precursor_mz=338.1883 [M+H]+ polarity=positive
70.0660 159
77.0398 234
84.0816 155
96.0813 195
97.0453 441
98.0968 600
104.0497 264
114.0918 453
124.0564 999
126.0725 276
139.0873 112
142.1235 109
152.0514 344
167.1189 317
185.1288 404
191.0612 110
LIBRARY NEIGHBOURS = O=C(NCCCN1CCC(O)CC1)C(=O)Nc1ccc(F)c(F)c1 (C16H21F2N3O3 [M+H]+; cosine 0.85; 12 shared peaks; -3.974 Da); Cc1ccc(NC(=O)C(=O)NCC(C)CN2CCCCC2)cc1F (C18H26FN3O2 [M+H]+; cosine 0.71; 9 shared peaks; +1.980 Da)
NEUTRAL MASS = 337.1802
CANDIDATE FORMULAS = C19H28ClNO2 (+0.5 ppm), C18H28NO3P (+1.0 ppm), C17H24FN3O3 (+2.5 ppm), C13H23N9S (+3.9 ppm), C12H25ClFN7O (+5.1 ppm); 31 CHNOPSFCl formulas within 10 ppm
FORMULA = C17H24FN3O3
FRAGMENTS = 185.1288 C9H17N2O2+; 124.0564 C7H7FN+; 114.0918 C6H12NO+; 98.0968 C6H12N+; 97.0453 C6H6F+
SMILES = C(CCN1CCC(O)CC1)NC(=O)C(=O)Nc1cc(C)ccc1F
INSTRUMENT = Bruker timsTOF Pro 2
COLLISION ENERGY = 60 eV
CCS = 185.1
